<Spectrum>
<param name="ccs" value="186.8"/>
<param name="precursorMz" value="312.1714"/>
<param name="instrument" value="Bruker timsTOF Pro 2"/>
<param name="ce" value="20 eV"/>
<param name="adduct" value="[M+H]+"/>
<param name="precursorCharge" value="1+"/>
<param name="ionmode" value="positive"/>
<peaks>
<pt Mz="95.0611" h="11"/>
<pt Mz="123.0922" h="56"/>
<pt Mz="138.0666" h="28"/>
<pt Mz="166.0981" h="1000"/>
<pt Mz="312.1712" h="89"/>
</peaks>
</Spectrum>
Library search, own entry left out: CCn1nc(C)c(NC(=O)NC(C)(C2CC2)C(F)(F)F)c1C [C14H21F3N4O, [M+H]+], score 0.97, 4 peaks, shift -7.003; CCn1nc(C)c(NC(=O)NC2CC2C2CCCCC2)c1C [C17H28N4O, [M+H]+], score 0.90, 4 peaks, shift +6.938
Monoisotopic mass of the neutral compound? 311.1634
Determine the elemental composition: C18H21N3O2
Rings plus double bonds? 10
What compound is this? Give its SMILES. Cc1ccc2c(c1C)OCC2NC(=O)c1cc(C2CC2)nn1C
